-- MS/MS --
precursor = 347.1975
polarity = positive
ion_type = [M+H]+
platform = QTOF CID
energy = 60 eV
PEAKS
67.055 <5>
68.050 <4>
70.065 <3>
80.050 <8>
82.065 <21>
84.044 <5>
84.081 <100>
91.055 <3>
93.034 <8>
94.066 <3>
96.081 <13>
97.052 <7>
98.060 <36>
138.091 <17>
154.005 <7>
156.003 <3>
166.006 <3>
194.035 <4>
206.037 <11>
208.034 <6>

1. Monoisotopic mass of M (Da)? 346.1893
2. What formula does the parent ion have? C19H27N2O4+
3. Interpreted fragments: 138.091 C8H12NO+; 98.060 C5H8NO+; 96.081 C6H10N+; 84.081 C5H10N+; 82.065 C5H8N+
4. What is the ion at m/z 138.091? C8H12NO+
5. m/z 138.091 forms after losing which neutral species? C11H15NO3
6. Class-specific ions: 84.081 = tetrahydropyridinium (piperidine type)
7. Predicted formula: C19H26N2O4
8. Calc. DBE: 8
9. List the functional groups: amide; lactam; benzene ring; piperidine
10. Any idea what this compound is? 4-[4-(2-ethoxyphenoxy)piperidine-1-carbonyl]-1-methylpyrrolidin-2-one
11. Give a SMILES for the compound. C1C(=O)N(C)CC1C(=O)N1CCC(Oc2ccccc2OCC)CC1
